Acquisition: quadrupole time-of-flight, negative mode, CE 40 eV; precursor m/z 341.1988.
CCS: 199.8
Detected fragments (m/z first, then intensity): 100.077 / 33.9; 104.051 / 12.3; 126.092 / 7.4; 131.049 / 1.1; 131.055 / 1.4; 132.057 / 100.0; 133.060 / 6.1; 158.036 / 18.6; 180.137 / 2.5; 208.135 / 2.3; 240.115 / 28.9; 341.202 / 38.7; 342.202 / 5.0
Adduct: [M-H]-
Formula: C19H26N4O2
Smiles: CC(C)(C)C(=O)NC1CCC(C(=O)Nc2ccc3c[nH]nc3c2)CC1
